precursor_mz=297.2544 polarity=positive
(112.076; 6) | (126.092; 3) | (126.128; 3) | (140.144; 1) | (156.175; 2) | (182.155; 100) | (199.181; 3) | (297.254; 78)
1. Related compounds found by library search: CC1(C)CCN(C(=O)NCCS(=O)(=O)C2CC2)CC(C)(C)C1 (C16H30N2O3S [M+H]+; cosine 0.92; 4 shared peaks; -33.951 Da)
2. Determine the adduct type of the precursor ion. [M+H]+
3. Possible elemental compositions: C17H32N2O2 (+2.5 ppm), C10H29FN8O (+7.7 ppm), C12H30F2N6 (-9.7 ppm)
4. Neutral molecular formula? C17H32N2O2
5. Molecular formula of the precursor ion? C17H33N2O2+
6. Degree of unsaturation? 3
7. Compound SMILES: CC1COCCC1NC(=O)N1CCC(C)(C)CC(C)(C)C1
8. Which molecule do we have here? 3,3,5,5-tetramethyl-N-(3-methyloxan-4-yl)azepane-1-carboxamide
9. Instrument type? Bruker timsTOF Pro 2
10. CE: 20 eV
11. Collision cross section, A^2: 174.1
